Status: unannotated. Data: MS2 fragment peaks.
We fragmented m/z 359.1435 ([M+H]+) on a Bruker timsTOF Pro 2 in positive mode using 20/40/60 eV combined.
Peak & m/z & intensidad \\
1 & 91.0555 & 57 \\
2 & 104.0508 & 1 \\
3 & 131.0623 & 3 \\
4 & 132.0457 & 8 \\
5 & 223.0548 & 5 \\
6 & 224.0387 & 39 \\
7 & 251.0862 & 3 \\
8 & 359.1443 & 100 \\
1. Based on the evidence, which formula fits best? C19H22N2O3S
2. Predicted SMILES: CCN(Cc1ccccc1)C(=O)c1ccc(N2CCCS2(=O)=O)cc1
